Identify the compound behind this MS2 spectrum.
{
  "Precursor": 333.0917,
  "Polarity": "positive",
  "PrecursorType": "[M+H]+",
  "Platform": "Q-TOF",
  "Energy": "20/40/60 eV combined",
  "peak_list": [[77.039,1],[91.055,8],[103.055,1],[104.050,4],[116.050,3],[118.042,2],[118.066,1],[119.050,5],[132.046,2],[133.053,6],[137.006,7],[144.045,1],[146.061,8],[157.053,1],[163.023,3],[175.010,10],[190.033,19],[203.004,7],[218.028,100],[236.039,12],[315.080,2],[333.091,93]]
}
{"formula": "C16H16N2O4S", "smiles": "COc1ccccc1-c1nc(C(=O)N2CCC(C(=O)O)C2)cs1"}
